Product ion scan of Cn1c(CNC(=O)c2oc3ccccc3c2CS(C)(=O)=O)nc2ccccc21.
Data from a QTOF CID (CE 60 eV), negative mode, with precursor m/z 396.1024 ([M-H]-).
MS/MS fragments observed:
78.9853 / 46 [CH3O2S-], 119.0500 / 56 [C8H7O-], 130.0419 / 463, 131.0611 / 36 [C8H7N2-], 144.0566 / 23 [C8H6N3-], 145.0659 / 999, 184.0399 / 68
Collision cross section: 195.9
